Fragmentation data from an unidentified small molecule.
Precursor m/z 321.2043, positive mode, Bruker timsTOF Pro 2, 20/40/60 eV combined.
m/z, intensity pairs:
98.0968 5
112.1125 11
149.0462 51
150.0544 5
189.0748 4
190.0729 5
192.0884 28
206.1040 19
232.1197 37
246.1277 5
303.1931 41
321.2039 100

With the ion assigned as [M+H]+, the free molecule has mass 321.2043 - 1.0073 = 320.1970.
10 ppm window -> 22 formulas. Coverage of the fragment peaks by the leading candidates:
C13H29N4O3P -2.2 ppm, 72%
C14H29ClN4O2 -2.7 ppm, 72%
C15H24N6O2 +3.0 ppm, 96%
C15H32N2OS2 +4.4 ppm, 96%
C14H28N2O6 +7.1 ppm, 95%
Result: C15H24N6O2 (+3.0 ppm, RDBE 7). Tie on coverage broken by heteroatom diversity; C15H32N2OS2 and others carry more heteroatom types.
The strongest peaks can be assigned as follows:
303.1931 C15H23N6O+, loss of water (H2O)
232.1197 C11H14N5O+, loss of C4H11NO
206.1040 C9H12N5O+, loss of C6H13NO
192.0884 C8H10N5O+, loss of C7H15NO
190.0729 C8H8N5O+, loss of C7H17NO
149.0462 C6H5N4O+, loss of C9H20N2O
112.1125 C7H14N+, loss of C8H11N5O2
98.0968 C6H12N+, loss of C9H13N5O2
Compound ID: 6-[4-(2-hydroxy-2-methylpropyl)-2-methylpiperazin-1-yl]-1-methyl-1H,4H,5H-pyrazolo[3,4-d]pyrimidin-4-one; molecular formula C15H24N6O2; SMILES CC1CN(CC(C)(C)O)CCN1c1nc2c(cnn2C)c(=O)[nH]1
